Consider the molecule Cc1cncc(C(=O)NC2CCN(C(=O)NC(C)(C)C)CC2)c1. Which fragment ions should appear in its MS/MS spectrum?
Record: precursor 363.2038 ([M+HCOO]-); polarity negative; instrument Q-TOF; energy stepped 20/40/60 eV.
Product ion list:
strong (>30%): 218.1298 [C12H16N3O-]
medium (5-30%): 92.0504 [C6H6N-] 317.1980 [C17H25N4O2-]
